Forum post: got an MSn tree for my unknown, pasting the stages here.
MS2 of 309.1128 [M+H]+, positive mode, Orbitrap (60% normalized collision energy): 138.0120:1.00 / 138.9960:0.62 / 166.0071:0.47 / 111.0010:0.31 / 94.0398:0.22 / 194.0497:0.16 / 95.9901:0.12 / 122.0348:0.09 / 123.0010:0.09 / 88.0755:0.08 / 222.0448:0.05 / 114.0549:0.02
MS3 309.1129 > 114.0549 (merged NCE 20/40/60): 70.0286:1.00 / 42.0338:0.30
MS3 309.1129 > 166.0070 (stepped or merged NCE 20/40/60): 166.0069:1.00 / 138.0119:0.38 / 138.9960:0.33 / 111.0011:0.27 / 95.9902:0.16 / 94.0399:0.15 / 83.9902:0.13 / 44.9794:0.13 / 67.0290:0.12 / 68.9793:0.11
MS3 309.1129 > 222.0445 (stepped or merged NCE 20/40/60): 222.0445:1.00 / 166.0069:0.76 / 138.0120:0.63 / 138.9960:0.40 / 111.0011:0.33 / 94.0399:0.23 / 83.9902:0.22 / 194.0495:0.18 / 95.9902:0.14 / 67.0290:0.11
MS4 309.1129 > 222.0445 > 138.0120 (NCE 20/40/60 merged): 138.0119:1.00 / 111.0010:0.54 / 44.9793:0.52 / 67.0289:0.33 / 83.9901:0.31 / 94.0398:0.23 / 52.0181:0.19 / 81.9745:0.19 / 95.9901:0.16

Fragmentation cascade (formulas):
C12H17N6O2S+ -(C7H9N5S)-> C5H8NO2+
C12H17N6O2S+ -(C4H9NO)-> C8H8N5OS+
formula: C12H16N6O2S
smiles: c12ncnc(SCC(=O)N3CCOCC3)c1nnn2CC
